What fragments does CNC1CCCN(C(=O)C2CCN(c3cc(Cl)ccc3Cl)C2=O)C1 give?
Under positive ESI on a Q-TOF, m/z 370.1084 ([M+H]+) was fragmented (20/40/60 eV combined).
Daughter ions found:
high (over 30%): [84.081 [C5H10N+],255.993 [C11H8Cl2NO2+],370.109 [C17H22Cl2N3O2+]]
mid (5 to 30%): [115.124 [C6H15N2+],171.972 [C7H4Cl2N+],227.998 [C10H8Cl2NO+],339.067 [C16H17Cl2N2O2+]]
low (up to 5%): [164.027 [C9H7ClN+],200.004 [C9H8Cl2N+],285.019 [C12H11Cl2N2O2+]]
